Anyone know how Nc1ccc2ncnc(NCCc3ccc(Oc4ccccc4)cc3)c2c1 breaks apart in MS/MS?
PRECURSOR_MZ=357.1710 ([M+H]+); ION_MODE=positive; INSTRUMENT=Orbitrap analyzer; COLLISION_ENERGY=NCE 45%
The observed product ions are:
Large, > 30 %: [197.0963 [C14H13O+]]
Medium, 5–30 %: [91.0542 [C7H7+], 357.1710 [C22H21N4O+], 119.0492 [C8H7O+], 161.0823 [C8H9N4+], 179.0858 [C14H11+], 173.0825 [C9H9N4+], 104.0621 [C8H8+], 169.1014 [C13H13+], 103.0543 [C8H7+], 182.0729 [C13H10O+]]
Small, ≤ 5 %: [174.0903]
